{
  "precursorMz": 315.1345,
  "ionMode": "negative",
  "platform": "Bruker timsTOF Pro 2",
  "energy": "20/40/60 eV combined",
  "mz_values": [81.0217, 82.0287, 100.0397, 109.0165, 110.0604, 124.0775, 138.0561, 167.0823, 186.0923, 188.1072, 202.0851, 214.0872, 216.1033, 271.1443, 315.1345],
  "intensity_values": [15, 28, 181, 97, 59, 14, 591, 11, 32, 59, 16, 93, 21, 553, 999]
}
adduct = [M-H]-
candidate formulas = C11H21N6O3P (+1.6 ppm), C17H20N2O4 (-1.7 ppm), C12H20F4N2O3 (+2.4 ppm), C9H22ClFN6O3 (-2.6 ppm), C11H26Cl2N4O2 (-4.8 ppm); 45 CHNOPSFCl formulas within 10 ppm
formula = C17H20N2O4
neutral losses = CO2 (carbon dioxide) to 271.1443
groups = carboxylic acid, amide, lactam, benzene ring
smiles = Cc1ccc(CN2CC(C(=O)NC3(C(=O)O)CC3)CC2=O)cc1
name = 1-{1-[(4-methylphenyl)methyl]-5-oxopyrrolidine-3-amido}cyclopropane-1-carboxylic acid
